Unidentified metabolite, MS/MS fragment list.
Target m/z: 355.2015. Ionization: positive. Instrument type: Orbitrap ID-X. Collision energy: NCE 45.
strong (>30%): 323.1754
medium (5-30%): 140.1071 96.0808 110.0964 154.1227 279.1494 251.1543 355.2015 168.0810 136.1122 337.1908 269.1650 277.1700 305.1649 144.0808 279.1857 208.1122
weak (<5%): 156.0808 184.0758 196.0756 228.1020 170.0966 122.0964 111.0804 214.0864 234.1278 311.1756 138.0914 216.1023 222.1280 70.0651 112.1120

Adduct [M+H]+ -> M = 355.2015 - 1.0073 = 354.1942 Da
Only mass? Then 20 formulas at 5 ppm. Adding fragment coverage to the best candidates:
C21H26N2O3 -0.3 ppm, 98%
C12H28FN6O3P -0.6 ppm, 96%
C11H24F2N8O3 +0.8 ppm, 90%
C13H30N4O5S +1.5 ppm, 80%
C16H27ClN6O +2.1 ppm, 79%
Fragment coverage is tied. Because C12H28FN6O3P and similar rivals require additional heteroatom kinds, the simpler C21H26N2O3 is chosen (-0.3 ppm; RDBE 10).
Diagnostic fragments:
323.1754 C20H23N2O2+, loss of methanol (CH4O)
154.1227 C9H16NO+, loss of C12H11NO2
140.1071 C8H14NO+, loss of C13H13NO2
110.0964 C7H12N+, loss of C14H15NO3
96.0808 C6H10N+, loss of C15H17NO3
Bond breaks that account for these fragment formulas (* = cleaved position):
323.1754 *C(=O)C1=C2Nc3ccccc3C23CCN2CCCC(C(C)O)(C1)C23
Output: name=Minovincinine; formula=C21H26N2O3; smiles=COC(=O)C1=C2Nc3ccccc3C23CCN2CCCC(C(C)O)(C1)C23
Predicted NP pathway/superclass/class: Alkaloids / Tryptophan alkaloids
